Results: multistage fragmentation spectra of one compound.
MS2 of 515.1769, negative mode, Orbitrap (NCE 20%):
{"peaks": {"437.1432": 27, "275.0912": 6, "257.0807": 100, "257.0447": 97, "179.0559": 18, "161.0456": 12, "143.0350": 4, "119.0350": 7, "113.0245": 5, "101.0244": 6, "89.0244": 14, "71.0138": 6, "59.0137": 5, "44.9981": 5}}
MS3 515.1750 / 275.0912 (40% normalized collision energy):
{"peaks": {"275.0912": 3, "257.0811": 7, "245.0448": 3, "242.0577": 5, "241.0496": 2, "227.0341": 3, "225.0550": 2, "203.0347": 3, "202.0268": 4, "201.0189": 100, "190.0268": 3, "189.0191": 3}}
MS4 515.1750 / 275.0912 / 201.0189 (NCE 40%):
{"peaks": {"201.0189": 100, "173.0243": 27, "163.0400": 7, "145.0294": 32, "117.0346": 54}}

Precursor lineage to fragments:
C23H31O13-, minus C8H16O8 gives C15H15O5-, minus C4H10O gives C11H5O4-
1. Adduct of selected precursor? [M+HCOO]-
2. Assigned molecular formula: C22H30O11
3. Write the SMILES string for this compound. COc1cc2oc(=O)ccc2c(OC)c1CC(O)C(C)(C)OC1OC(CO)C(O)C(O)C1O
4. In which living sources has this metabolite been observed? Toddalia asiatica
